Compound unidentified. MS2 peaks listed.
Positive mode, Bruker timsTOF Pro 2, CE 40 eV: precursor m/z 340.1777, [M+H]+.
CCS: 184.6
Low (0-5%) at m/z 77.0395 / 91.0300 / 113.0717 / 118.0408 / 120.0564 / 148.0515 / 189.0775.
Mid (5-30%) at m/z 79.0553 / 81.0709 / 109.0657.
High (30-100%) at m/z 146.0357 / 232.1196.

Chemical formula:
C18H21N5O2
Structure, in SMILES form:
O=C(c1cnc2cccnn12)N1CCN(C(=O)C2CC23CCC3)CC1
